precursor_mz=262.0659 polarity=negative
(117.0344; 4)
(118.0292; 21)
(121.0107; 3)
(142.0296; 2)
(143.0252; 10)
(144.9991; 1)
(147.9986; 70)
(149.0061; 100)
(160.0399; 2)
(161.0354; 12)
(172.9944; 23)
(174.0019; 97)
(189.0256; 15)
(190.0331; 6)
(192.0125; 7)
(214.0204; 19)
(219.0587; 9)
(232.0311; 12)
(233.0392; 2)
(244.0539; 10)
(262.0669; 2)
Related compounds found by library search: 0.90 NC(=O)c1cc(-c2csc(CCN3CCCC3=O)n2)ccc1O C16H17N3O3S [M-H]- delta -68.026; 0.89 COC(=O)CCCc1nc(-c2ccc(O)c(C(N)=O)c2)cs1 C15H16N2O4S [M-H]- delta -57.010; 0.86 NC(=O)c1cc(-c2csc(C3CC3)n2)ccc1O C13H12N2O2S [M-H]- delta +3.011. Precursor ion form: [M-H]-. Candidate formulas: C12H13N3O2S (+1.2 ppm), C10H15FNO4P (+3.4 ppm), C7H14ClN7S (+4.5 ppm), C12H10FN3O3 (+9.7 ppm); 29 CHNOPSFCl formulas within 10 ppm. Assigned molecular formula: C12H13N3O2S. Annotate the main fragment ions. 174.0019 C9H4NOS-; 172.9944 C9H3NOS-; 118.0292 C7H4NO-. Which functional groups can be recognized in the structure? amide, phenol, primary amine, benzene ring, thiazole. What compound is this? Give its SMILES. NCCc1nc(-c2ccc(O)c(C(N)=O)c2)cs1. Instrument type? Bruker timsTOF Pro 2. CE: 40 eV. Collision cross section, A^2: 164.2.
